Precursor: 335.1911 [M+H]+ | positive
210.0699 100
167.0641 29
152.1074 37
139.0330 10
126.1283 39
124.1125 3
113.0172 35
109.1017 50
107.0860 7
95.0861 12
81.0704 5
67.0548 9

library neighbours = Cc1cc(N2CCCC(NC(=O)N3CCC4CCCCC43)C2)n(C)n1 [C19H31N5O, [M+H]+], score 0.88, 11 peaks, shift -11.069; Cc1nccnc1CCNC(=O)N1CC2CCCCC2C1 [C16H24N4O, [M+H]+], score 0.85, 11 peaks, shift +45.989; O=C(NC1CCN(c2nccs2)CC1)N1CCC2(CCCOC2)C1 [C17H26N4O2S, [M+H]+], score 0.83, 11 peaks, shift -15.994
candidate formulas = C17H26N4OS (+3.3 ppm), C14H24F2N4O3 (+6.5 ppm), C16H25F3N2O2 (-8.9 ppm), C17H23FN4O2 (+9.9 ppm); 29 CHNOPSFCl formulas within 10 ppm
formula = C17H26N4OS
smiles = O=C(NC1CCN(c2nccs2)CC1)N1CC2CCCCC2C1
name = (3aR,7aS)-N-[1-(1,3-thiazol-2-yl)piperidin-4-yl]-octahydro-1H-isoindole-2-carboxamide
instrument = Bruker timsTOF Pro 2
collision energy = 40 eV
